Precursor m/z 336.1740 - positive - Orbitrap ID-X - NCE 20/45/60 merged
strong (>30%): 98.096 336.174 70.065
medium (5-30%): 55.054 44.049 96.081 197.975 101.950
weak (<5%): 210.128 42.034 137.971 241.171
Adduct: [M+H]+
Neutral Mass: 335.1667
Formula: C17H25N3O2S
Precursor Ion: C17H26N3O2S+
Fragments: 241.171 C16H21N2+; 210.128 C15H16N+; 98.096 C6H12N+; 96.081 C6H10N+; 70.065 C4H8N+; 55.054 C4H7+; 44.049 C2H6N+; 42.034 C2H4N+
Smiles: O=S(=O)(CCc1ccc2[nH]cc(C3CCN(C)CC3)c2c1)NC
Name: naratriptan
